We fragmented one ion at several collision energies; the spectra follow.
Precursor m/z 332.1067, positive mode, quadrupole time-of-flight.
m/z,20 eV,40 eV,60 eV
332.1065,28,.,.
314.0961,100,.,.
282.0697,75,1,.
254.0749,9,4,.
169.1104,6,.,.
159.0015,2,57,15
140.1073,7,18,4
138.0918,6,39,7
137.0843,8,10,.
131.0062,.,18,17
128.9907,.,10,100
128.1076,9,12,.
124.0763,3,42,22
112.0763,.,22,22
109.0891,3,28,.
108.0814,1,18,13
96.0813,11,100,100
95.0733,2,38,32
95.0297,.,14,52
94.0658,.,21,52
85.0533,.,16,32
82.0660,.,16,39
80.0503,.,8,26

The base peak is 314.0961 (C15H18ClFNO3+) when the collision energy is low and 96.0813 (C6H10N+) when it is high.
State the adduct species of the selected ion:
[M+H]+
Dominant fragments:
314.0961 C15H18ClFNO3+; 282.0697 C14H14ClFNO2+; 159.0015 C7H5ClFO+; 140.1073 C8H14NO+; 138.0918 C8H12NO+; 131.0062 C6H5ClF+; 128.9907 C6H3ClF+; 128.1076 C7H14NO+
Give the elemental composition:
C15H19ClFNO4
SMILES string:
COCC1(O)CCN(C(=O)COc2ccc(F)cc2Cl)CC1
